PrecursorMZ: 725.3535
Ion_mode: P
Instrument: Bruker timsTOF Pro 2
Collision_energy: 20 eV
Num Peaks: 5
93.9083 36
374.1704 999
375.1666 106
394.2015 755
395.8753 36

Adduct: [2M+Na]+
Neutral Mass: 351.1808
Formula: C18H21N7O
Precursor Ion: C36H42N14NaO2+
Fragments: 374.1704 C18H21N7NaO+
